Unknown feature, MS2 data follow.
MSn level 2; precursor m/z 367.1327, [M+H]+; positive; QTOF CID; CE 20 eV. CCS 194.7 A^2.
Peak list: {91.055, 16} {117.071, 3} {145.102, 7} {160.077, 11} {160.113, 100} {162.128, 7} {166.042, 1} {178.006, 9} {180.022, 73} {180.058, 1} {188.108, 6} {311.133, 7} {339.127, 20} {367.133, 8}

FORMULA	C20H19ClN4O
GROUPS	amide; benzene ring; piperidine; aryl chloride
SMILES	O=C(c1cn(-c2cccc(Cl)c2)nn1)N1CCC(c2ccccc2)CC1
